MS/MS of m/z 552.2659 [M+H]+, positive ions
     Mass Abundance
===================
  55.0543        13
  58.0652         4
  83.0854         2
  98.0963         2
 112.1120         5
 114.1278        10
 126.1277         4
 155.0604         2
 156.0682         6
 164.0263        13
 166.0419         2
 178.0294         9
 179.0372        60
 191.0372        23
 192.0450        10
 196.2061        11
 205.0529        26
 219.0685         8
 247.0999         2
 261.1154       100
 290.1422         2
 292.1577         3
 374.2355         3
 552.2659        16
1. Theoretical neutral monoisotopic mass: 551.2583
2. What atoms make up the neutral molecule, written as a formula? C31H39Cl2N5
3. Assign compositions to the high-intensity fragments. 261.1154 C15H18ClN2+, 205.0529 C11H10ClN2+, 179.0372 C9H8ClN2+
4. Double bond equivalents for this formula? 14
5. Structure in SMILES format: CN(CCCCCCNc1ccnc2cc(Cl)ccc12)CCCCCCNc1ccnc2cc(Cl)ccc12
6. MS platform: Orbitrap ID-X
7. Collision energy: stepped or merged NCE 20/60
